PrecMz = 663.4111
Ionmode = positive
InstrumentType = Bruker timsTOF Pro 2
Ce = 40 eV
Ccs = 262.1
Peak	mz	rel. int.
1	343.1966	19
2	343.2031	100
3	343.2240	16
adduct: [2M+Na]+
formula: C18H28N2O3
precursor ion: C36H56N4NaO6+
